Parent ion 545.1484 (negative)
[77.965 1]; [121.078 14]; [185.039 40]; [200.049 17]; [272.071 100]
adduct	[2M-H]-
neutral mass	273.0783
formula	C10H15N3O4S
fragments	272.071 C10H14N3O4S-; 200.049 C7H10N3O2S-; 185.039 C7H9N2O2S-; 121.078 C7H9N2-
smiles	CC(NS(=O)(=O)c1cnn(CC2CC2)c1)C(=O)O
instrument	Bruker timsTOF Pro 2
collision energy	stepped 20/40/60 eV
ccs	212.7
